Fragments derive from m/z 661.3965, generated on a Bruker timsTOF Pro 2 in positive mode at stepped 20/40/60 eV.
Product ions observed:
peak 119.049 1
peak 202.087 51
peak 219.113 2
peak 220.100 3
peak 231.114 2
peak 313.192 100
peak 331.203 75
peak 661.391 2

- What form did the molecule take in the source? [2M+H]+
- What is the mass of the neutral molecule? 330.1943
- What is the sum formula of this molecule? C19H26N2O3
- Annotation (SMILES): CC1(O)CCCN(C(=O)c2cccc(CN3CCCC3=O)c2)CC1
